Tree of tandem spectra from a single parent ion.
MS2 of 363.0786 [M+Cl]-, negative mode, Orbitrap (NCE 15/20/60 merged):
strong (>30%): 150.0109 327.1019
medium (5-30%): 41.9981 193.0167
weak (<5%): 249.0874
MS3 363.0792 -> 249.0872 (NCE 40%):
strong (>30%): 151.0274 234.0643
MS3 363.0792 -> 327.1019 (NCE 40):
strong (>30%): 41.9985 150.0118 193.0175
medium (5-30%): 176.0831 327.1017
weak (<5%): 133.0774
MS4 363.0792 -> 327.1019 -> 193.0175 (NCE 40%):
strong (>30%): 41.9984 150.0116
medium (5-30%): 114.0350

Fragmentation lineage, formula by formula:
C17H17Cl2N4O- -(ClH)-> C17H16ClN4O- -(C8H10N2)-> C9H6ClN2O-
Question: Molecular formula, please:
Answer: C17H17ClN4O
Question: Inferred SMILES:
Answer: O=C(c1cc2cc(Cl)ccc2[nH]1)N1CCCCC1c1ncc[nH]1
